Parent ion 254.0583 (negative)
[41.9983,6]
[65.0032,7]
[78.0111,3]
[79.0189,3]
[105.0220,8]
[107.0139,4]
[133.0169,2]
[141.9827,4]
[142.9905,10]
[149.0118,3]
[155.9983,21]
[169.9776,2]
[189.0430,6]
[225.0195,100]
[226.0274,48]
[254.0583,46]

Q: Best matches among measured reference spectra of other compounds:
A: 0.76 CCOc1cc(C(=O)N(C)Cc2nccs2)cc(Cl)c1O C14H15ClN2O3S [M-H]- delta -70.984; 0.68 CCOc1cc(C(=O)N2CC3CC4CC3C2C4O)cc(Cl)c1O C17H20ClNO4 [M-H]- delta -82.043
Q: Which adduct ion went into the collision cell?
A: [M-H]-
Q: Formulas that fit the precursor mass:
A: C10H10FN3O4 (+0.2 ppm), C7H15Cl2N5O (+0.8 ppm), C8H12F3N3OS (+1.0 ppm), C12H14ClNO3 (-2.5 ppm); 9 CHNOPSFCl formulas within 5 ppm
Q: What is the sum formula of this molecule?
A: C12H14ClNO3
Q: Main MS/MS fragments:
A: 226.0274 C10H9ClNO3-, 225.0195 C10H8ClNO3-, 155.9983 C7H5ClO2-, 142.9905 C6H4ClO2-, 65.0032 C4HO-
Q: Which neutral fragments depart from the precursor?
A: C2H4 (ethylene) to 226.0274
Q: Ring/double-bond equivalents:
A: 6
Q: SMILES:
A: CCOc1cc(C(=O)NC2CC2)cc(Cl)c1O
Q: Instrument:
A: Orbitrap ID-X, MSn scans merged into one pseudo-MS2
Q: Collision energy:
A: NCE 20/30/40/60 merged
